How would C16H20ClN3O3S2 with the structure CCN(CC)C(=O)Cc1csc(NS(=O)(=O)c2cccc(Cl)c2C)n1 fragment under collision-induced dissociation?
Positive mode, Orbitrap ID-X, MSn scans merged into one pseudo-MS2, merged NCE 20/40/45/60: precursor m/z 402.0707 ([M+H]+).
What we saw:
402.072(0.22); 213.093(0.34); 193.003(1.00); 158.034(0.36); 143.006(0.23); 100.076(0.67) (C5H10NO+); 74.096(0.66) (C4H12N+); 72.044(0.32) (C3H6NO+)
